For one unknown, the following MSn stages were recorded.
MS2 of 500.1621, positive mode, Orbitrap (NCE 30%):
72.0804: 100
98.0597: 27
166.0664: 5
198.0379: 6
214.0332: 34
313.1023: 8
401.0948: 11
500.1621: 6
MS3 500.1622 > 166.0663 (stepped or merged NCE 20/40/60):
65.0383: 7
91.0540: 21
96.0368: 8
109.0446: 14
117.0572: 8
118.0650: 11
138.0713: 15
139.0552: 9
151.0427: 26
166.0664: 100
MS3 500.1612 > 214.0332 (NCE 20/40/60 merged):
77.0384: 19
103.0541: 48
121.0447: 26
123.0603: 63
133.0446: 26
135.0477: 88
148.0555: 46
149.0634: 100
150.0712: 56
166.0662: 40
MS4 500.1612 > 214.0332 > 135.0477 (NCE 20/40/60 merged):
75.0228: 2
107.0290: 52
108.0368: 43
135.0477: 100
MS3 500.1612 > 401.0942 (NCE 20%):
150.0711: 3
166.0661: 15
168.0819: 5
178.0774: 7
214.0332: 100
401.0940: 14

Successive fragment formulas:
C23H26F4N3O3S+ -(C14H17F3N2O)-> C9H9FNO2S+ -(CH3O2S)-> C8H6FN+
C23H26F4N3O3S+ -(C5H9NO)-> C18H17F4N2O2S+
ADDUCT: [M+H]+
FORMULA: C23H25F4N3O3S
SMILES: O=C(C(Cc1cccc(C(F)(F)F)c1)NS(=O)(=O)c1cc(F)c2c(c1)CCNC2)N1CCCC1
NAME: PFI-2
